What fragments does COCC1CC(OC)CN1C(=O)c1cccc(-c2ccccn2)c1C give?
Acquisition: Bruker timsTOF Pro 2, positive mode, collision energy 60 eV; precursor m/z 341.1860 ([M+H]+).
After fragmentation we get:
115.055 (20), 141.070 (52), 153.058 (32), 166.065 (58), 167.073 (999), 196.076 (105)
